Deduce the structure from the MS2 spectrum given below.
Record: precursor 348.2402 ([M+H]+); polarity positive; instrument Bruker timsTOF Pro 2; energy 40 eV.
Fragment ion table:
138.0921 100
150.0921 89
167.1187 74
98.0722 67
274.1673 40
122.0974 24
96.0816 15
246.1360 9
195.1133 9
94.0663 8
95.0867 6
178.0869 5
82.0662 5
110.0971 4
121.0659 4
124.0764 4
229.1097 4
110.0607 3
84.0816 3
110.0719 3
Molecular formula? C18H29N5O2
Candidate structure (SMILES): Cc1cc(NC(=O)CNC2CCC(=O)NC23CCC3)n(C(C)(C)C)n1
